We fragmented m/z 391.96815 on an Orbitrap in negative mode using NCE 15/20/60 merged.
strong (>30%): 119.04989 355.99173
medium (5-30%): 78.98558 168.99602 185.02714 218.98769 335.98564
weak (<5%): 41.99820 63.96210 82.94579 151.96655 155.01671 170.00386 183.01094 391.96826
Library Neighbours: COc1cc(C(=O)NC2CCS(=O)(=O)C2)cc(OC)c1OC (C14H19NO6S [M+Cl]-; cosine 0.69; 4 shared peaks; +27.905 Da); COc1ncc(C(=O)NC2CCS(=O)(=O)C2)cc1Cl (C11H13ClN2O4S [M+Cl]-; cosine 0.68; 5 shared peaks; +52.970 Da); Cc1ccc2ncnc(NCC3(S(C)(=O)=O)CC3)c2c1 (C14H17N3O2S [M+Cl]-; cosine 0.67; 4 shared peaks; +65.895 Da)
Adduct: [M+Cl]-
Formula: C12H14Cl2FNO4S
Fragments: 355.99173 C12H13Cl2FNO4S-, 335.98564 C12H12Cl2NO4S-, 185.02714 C8H9O3S-, 168.99602 C7H5O3S-, 82.94579 CHCl2-, 78.98558 CH3O2S-
Neutral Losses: ClH (hydrogen chloride) to 355.99173
Diagnostic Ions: 41.99820 = cyanate
Smiles: CS(=O)(=O)c1ccc(C(O)C(CF)NC(=O)C(Cl)Cl)cc1
Name: Florfenicol
